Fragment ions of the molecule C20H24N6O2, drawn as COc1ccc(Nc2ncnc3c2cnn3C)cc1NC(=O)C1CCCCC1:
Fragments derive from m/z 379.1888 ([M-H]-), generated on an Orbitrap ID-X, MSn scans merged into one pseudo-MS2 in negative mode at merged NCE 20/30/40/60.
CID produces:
(44.998,8) (148.063,3) (196.039,3) (223.050,3)
(226.073,3) (237.066,3) (253.084,25) (254.092,27)
(281.079,44) (295.095,5) (347.163,7) (364.165,100)
(379.189,65)
